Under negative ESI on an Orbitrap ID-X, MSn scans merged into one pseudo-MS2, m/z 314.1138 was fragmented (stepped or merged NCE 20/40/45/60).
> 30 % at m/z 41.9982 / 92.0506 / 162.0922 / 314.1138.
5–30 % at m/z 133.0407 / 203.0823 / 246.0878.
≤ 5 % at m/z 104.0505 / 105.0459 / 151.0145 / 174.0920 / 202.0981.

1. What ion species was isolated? [M-H]-
2. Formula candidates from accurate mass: C10H26N3O2PS2 (+2.1 ppm), C9H14FN9O3 (+2.3 ppm), C16H17N3O4 (-2.6 ppm), C9H22FN5O2S2 (+3.7 ppm), C10H22ClN3O6 (+4.3 ppm); 20 CHNOPSFCl formulas within 5 ppm
3. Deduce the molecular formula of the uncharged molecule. C16H17N3O4
4. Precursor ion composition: C16H16N3O4-
5. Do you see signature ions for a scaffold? 41.9982 = cyanate
6. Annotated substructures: amide, benzene ring, furan
7. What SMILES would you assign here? CCCC(=O)Nc1ccc(C(=O)NNC(=O)c2ccco2)cc1
